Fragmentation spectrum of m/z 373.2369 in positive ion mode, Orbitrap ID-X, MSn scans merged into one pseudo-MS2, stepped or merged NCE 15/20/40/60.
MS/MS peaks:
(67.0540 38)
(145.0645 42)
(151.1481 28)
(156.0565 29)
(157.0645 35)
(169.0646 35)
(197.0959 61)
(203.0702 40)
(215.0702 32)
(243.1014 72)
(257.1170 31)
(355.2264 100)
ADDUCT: [M+H-H2O]+
NEUTRAL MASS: 390.2406
CANDIDATE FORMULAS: C23H34O5 (-1.1 ppm), C16H34N6O3S (-2.9 ppm), C14H28F2N10O (-3.5 ppm), C24H30N4O (-4.5 ppm); 17 CHNOPSFCl formulas within 5 ppm
FORMULA: C23H34O5
PRECURSOR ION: C23H33O4+
FRAGMENTS: 355.2264 C23H31O3+; 243.1014 C15H15O3+; 197.0959 C14H13O+
CLASS: Benzenoids > Benzene and substituted derivatives > Phenoxyacetic acid derivatives
SMILES: CCCCCC(O)CCC1C(O)CC2Cc3c(cccc3OCC(=O)O)CC21
NAME: Treprostinil
